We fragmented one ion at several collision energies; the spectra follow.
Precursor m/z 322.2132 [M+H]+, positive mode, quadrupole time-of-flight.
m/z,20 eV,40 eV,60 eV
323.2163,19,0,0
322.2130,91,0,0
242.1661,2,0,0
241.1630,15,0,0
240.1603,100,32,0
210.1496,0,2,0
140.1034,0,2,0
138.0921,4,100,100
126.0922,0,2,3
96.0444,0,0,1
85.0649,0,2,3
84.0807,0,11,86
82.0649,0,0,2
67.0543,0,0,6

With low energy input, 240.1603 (C13H22NO3+) is the prominent product ion; with high energy input, 138.0921 (C8H12NO+) is.
{"fragments": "240.1603 C13H22NO3+, 138.0921 C8H12NO+, 84.0807 C5H10N+", "formula": "C17H27N3O3", "smiles": "Cc1nccn1CC1CCCN1C(=O)CCOC1CCOCC1"}
